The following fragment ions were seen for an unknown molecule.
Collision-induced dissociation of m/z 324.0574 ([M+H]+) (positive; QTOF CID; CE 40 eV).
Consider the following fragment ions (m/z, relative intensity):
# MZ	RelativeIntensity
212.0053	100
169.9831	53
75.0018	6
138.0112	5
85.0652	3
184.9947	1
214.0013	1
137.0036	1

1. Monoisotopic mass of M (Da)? 323.0495
2. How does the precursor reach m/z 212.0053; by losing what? C6H8O2
3. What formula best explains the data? C14H14ClN3O2S
4. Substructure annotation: amide; benzene ring; aryl chloride
5. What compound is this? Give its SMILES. O=C(Nc1nc(-c2cccc(Cl)c2)ns1)C1CCOCC1
